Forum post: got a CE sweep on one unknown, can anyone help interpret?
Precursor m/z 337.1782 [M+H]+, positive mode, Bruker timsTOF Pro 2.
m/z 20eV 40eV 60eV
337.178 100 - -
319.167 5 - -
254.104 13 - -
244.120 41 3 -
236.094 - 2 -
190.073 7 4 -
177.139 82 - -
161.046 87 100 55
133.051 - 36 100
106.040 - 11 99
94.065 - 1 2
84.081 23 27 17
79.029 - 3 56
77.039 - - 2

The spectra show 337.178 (C18H21N6O+) as the strongest signal at low energy, with 133.051 (C6H5N4+) taking its place at high energy.
{"formula": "C18H20N6O", "smiles": "O=C(Cc1nc2ncccn2n1)N1CCC(Nc2ccccc2)CC1"}
